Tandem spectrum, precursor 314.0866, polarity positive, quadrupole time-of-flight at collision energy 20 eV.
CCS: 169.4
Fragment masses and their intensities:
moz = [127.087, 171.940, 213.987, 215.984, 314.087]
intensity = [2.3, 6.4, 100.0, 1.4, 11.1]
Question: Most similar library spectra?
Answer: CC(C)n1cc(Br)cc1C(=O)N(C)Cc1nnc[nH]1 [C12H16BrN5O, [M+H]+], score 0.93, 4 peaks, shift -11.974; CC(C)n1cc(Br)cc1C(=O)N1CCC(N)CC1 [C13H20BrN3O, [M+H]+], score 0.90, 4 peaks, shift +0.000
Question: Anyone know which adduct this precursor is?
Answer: [M+H]+
Question: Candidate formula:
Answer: C13H20BrN3O
Question: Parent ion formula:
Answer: C13H21BrN3O+
Question: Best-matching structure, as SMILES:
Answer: CC1CNCCN1C(=O)c1cc(Br)cn1C(C)C
